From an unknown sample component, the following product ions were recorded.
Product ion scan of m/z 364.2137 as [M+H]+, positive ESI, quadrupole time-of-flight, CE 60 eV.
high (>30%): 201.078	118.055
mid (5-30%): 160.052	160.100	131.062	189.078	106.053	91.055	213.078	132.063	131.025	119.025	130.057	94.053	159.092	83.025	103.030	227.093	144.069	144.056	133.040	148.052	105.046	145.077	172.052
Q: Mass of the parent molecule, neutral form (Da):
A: 363.2059
Q: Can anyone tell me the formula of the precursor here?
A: C21H26N5O+
Q: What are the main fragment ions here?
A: 201.078 C10H9N4O+; 189.078 C9H9N4O+; 160.100 C10H12N2+; 160.052 C8H6N3O+; 106.053 C6H6N2+
Q: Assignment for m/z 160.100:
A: C10H12N2+
Q: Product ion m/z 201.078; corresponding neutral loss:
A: C11H17N
Q: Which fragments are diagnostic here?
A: 91.055 = benzyl/tropylium
Q: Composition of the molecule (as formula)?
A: C21H25N5O
Q: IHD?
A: 12
Q: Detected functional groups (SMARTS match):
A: tertiary amine, aniline nitrogen, benzene ring, pyridine
Q: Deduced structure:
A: Cc1noc(-c2cccnc2NCC(C2CC2)N(C)Cc2ccccc2)n1
